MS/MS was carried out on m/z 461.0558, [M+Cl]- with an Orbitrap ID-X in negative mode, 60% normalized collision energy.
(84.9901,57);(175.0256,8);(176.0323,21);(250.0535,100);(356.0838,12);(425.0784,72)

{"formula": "C19H17F3N2O4S", "rdbe": "11", "smiles": "O=C1CCc2cc(S(=O)(=O)Nc3ccc(OC(F)(F)F)cc3)cc3c2N1CCC3"}
